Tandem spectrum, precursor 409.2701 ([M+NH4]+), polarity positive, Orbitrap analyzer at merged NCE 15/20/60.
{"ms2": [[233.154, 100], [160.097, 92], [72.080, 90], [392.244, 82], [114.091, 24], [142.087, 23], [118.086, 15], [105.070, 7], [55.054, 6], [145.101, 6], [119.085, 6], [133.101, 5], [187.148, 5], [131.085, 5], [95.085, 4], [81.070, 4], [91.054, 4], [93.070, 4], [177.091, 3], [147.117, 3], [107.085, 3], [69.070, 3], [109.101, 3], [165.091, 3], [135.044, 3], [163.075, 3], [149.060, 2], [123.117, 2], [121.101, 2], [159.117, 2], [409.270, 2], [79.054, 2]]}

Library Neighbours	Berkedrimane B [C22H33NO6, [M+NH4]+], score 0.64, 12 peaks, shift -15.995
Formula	C22H33NO5
Precursor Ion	C22H37N2O5+
Fragments	392.244 C22H34NO5+; 233.154 C15H21O2+; 160.097 C7H14NO3+; 142.087 C7H12NO2+; 118.086 C5H12NO2+; 114.091 C6H12NO+; 105.070 C8H9+; 72.080 C4H10N+
Neutral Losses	H3N (ammonia from the adduct) to 392.244
Class	Organoheterocyclic compounds > Naphthofurans
Np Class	Terpenoids > Sesquiterpenoids
Smiles	CC(=O)NC(C(=O)OC1CCC(C)(C)C2CC=C3C(=O)OCC3C12C)C(C)C
Name	Berkedrimane A
Reported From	Penicillium solitum
